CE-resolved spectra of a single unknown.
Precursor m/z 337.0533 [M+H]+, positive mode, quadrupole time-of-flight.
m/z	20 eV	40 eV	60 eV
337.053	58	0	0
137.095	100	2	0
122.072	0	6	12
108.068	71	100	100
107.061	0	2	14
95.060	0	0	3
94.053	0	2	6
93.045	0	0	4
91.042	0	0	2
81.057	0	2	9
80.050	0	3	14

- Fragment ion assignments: 122.072 C6H8N3+, 108.068 C6H8N2+, 107.061 C6H7N2+, 80.050 C5H6N+
- Deduce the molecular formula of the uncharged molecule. C14H13ClN4O2S
- SMILES: C(#N)c1ccc(S(=O)(=O)Nc2cccnc2N(C)C)c(Cl)c1
